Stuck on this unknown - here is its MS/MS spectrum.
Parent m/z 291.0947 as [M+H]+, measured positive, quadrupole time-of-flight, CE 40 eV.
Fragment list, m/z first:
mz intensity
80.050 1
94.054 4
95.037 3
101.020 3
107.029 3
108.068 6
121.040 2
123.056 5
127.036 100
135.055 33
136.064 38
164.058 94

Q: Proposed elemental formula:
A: C15H12F2N2O2
Q: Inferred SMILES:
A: c1(F)ccc(CNc2ccc3c(c2)OCC(=O)N3)c(F)c1
